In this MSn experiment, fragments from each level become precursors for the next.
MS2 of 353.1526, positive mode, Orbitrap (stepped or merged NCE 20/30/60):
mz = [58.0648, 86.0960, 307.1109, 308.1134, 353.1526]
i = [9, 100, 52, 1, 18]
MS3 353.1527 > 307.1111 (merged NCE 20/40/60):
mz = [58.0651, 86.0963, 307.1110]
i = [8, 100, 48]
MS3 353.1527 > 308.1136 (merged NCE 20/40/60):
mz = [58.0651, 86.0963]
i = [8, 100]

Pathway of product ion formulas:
C17H25N2O4S+ -(C2H6O)-> C15H19N2O3S+
1. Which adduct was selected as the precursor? [M+H]+
2. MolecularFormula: C17H24N2O4S
3. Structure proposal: CCOC(=O)c1c(NC(=O)CN(CC)CC)sc2c1CCCC2=O
